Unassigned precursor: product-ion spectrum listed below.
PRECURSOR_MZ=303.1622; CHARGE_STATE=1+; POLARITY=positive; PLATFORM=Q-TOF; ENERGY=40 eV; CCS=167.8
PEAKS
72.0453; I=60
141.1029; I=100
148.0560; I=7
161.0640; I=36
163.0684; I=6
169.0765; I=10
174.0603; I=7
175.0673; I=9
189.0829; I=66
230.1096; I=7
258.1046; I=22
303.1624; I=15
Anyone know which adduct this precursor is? [M+H]+. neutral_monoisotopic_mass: 302.1543. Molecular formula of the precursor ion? C16H20FN4O+. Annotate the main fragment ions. 189.0829 C11H10FN2+; 141.1029 C7H13N2O+; 72.0453 C3H6NO+. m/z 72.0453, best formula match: C3H6NO+. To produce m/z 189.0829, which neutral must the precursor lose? C5H10N2O. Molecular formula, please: C16H19FN4O. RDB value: 9. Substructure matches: aniline nitrogen, urea, benzene ring, pyridine, piperazine, aryl fluoride. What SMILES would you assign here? CN(C)C(=O)N1CCN(c2ccnc3c(F)cccc23)CC1.
